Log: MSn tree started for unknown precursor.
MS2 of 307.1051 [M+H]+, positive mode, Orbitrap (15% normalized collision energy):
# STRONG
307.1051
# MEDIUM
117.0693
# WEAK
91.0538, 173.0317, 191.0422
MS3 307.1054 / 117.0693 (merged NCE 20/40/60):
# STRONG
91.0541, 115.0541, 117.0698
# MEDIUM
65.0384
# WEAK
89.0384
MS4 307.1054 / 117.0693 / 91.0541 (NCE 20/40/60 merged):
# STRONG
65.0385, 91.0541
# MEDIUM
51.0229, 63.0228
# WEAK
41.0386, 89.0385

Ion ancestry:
C16H14F3N2O+, minus C7H5F3N2O gives C9H9+, minus C2H2 gives C7H7+
Question: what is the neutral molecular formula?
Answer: C16H13F3N2O
Question: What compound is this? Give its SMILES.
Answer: FC(F)(F)c1ccc(C2=NC(Cc3ccccc3)CO2)nc1
